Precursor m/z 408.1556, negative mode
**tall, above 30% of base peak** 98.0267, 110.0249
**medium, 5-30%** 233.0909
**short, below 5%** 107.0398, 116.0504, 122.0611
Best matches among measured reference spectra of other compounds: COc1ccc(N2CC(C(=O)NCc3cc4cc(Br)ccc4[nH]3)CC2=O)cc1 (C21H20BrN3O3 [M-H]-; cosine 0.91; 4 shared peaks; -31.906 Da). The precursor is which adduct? [M+HCOO]-. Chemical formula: C21H21N3O3. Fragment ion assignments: 233.0909 C12H13N2O3-, 122.0611 C7H8NO-, 116.0504 C8H6N-, 110.0249 C5H4NO2-, 98.0267 C4H4NO2-. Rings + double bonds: 13. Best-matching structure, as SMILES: COc1ccccc1N1CC(C(=O)NCc2cc3ccccc3[nH]2)CC1=O. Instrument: Bruker timsTOF Pro 2. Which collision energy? 40 eV. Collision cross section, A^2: 198.6.
